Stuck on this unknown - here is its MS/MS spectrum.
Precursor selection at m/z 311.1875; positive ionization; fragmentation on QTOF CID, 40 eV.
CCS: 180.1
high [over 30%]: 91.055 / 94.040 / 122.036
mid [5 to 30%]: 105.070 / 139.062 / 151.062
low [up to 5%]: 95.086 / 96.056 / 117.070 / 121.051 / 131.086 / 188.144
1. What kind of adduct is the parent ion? [M+H]+
2. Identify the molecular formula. C18H22N4O
3. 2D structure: Nc1nccnc1C(=O)NC(Cc1ccccc1)C1CCCC1
